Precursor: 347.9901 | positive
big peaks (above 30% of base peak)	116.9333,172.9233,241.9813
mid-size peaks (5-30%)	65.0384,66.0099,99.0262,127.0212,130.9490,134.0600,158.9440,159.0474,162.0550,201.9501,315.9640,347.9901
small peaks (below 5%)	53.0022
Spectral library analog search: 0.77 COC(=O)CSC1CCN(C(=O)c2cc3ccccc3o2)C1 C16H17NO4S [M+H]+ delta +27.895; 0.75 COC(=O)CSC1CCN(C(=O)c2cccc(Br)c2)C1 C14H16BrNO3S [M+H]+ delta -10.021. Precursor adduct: [M+H]+. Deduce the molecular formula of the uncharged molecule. C12H14BrNO4S. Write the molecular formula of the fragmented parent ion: C12H15BrNO4S+. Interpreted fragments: 241.9813 C9H9BrNO2+, 172.9233 C5H2BrO2+, 116.9333 C3H2Br+. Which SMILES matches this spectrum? COC(=O)CSC1CCN(C(=O)c2ccc(Br)o2)C1. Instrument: Orbitrap ID-X, MSn scans merged into one pseudo-MS2. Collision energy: stepped or merged NCE 20/30/40/60.
